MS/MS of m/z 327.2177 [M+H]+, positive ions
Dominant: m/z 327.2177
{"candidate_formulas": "C9H24F2N10O (+0.5 ppm), C19H34S2 (+0.7 ppm), C19H26N4O (-0.7 ppm), C11H30N6O3S (+1.3 ppm), C16H32F2O2S (+4.0 ppm); 11 CHNOPSFCl formulas within 5 ppm", "formula": "C19H26N4O", "precursor_ion": "C19H27N4O+", "instrument": "Orbitrap ID-X", "collision_energy": "NCE 20"}
